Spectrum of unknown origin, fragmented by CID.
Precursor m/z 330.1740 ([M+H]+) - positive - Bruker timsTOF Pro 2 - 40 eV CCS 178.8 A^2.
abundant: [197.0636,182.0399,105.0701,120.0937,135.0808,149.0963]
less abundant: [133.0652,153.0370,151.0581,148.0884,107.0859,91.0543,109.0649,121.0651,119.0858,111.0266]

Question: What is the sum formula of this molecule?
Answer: C16H27NO4S
Question: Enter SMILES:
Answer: CCOc1cc(C)c(C(C)C)cc1S(=O)(=O)NC(CC)CO
